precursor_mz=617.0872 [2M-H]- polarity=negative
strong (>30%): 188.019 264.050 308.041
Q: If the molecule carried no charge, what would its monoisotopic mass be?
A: 309.0471
Q: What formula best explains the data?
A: C14H12FNO4S
Q: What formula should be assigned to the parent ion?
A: C28H23F2N2O8S2-
Q: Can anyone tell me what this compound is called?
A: 3-{[(2-fluorophenyl)methyl]sulfamoyl}benzoic acid
Q: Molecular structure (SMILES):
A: O=C(O)c1cccc(S(=O)(=O)NCc2ccccc2F)c1
Q: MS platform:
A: Bruker timsTOF Pro 2
Q: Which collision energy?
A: stepped 20/40/60 eV
Q: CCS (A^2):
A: 224.1
